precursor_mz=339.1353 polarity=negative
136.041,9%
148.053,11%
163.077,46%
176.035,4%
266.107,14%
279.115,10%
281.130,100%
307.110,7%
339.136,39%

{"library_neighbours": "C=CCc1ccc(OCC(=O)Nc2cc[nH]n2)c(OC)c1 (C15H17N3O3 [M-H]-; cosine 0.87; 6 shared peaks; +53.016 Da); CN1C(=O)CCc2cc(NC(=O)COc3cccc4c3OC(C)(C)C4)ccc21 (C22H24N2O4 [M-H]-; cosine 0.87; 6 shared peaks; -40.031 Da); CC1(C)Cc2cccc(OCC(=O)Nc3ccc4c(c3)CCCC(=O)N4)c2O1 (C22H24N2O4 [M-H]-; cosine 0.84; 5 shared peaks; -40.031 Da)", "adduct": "[M-H]-", "formula": "C19H20N2O4", "precursor_ion": "C19H19N2O4-", "smiles": "C=CCc1ccc(OCC(=O)Nc2cccc(C(N)=O)c2)c(OC)c1", "instrument": "Bruker timsTOF Pro 2", "collision_energy": "20 eV", "ccs": "188.9"}
